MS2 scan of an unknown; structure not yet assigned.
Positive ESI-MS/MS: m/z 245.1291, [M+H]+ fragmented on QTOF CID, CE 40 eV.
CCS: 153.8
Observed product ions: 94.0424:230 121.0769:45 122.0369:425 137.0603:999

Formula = C14H16N2O2
Smiles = COc1ccc(CN(C)c2ccccn2)cc1O
Name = 2-methoxy-5-{[methyl(pyridin-2-yl)amino]methyl}phenol
